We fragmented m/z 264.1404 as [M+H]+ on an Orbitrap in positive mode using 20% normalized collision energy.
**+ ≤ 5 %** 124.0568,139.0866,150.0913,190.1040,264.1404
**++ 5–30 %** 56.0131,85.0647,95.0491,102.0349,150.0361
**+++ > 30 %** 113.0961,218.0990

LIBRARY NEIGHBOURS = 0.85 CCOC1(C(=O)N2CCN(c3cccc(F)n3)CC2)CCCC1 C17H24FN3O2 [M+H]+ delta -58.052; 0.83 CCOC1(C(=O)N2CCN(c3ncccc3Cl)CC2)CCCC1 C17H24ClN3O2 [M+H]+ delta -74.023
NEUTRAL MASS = 263.1333
FORMULA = C12H19F2NO3
FRAGMENTS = 218.0990 C10H14F2NO2+; 150.0361 C5H6F2NO2+; 113.0961 C7H13O+; 102.0349 C4H5FNO+; 85.0647 C5H9O+
NEUTRAL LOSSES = C2H6O (ethanol) to 218.0990
SMILES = C1CCCC1(OCC)C(=O)N1CC(OC(F)F)C1
